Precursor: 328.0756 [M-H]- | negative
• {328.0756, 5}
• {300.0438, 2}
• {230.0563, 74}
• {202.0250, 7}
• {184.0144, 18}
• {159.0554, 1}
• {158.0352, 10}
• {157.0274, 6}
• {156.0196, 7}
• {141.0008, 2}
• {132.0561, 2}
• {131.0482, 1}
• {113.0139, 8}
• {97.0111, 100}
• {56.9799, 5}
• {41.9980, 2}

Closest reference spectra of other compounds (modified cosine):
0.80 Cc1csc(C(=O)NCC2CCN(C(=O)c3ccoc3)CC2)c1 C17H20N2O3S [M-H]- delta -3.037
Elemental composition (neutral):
C16H15N3O3S
Calc. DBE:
11
Substructures:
ester, amide, pyridine, thiophene, pyrazole
Resolved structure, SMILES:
CCOC(=O)c1cnn2ccc(NC(=O)c3cc(C)cs3)cc12
Instrument:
Orbitrap ID-X
Which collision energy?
NCE 45
